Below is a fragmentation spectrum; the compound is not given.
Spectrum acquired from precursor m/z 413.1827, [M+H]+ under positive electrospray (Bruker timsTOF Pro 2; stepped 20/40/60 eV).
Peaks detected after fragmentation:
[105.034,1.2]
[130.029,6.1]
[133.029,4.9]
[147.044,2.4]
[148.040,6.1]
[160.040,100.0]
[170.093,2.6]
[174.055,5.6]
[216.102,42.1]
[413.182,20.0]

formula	C21H24N4O5
smiles	CC(C)CC(C(=O)N1CCC2(CC1)NC(=O)NC2=O)N1C(=O)c2ccccc2C1=O
name	8-[2-(1,3-dioxo-2,3-dihydro-1H-isoindol-2-yl)-4-methylpentanoyl]-1,3,8-triazaspiro[4.5]decane-2,4-dione
